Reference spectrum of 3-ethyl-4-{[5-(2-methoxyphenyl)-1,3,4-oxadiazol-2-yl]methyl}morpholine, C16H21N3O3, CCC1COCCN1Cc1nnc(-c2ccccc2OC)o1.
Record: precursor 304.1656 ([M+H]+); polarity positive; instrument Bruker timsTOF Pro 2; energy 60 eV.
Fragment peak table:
dominant, over 30%:
100.0762 [C5H10NO+] 128.1074 [C7H14NO+]
intermediate, 5 to 30%:
70.0657 [C4H8N+] 74.0606 [C3H8NO+] 86.0605 [C4H8NO+]
minor, up to 5%:
72.0817 [C4H10N+]
